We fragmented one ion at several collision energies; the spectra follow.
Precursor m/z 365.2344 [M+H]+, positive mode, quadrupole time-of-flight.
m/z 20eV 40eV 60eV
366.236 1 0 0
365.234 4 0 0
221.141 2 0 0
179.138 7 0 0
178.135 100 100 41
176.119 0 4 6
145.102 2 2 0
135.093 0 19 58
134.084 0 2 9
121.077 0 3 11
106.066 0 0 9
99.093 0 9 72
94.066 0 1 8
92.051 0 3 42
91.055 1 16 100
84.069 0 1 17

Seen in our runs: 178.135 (C10H16N3+) tops the low-energy scan, 91.055 (C7H7+) tops the high-energy scan.
- Write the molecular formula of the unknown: C22H28N4O
- Compound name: N-[cyclobutyl(phenyl)methyl]-4-[(pyridin-2-yl)methyl]piperazine-1-carboxamide
- Putative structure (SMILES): O=C(NC(c1ccccc1)C1CCC1)N1CCN(Cc2ccccn2)CC1
